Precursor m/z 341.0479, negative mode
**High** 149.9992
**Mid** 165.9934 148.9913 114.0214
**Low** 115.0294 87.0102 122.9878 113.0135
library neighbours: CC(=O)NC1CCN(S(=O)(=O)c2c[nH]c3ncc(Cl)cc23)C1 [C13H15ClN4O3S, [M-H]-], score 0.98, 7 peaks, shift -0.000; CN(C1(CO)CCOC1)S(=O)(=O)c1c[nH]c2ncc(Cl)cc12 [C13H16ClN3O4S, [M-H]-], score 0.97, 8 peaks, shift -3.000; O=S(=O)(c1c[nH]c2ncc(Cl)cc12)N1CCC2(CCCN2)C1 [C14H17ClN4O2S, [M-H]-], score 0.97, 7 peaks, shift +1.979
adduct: [M-H]-
candidate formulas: C13H15ClN4O3S (-0.5 ppm), C16H16F2O2S2 (-2.3 ppm), C10H16ClFN4O4S (-3.8 ppm), C16H13F3O3S (+4.2 ppm), C9H10F4N6O2S (+8.7 ppm); 121 CHNOPSFCl formulas within 10 ppm
formula: C13H15ClN4O3S
precursor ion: C13H14ClN4O3S-
fragments: 148.9913 C7H2ClN2-, 115.0294 C7H3N2-
groups: lactam, sulfonamide, pyridine, aryl chloride
smiles: CN1CCN(S(=O)(=O)c2c[nH]c3ncc(Cl)cc23)CCC1=O
instrument: Bruker timsTOF Pro 2
collision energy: 60 eV
ccs: 183.8
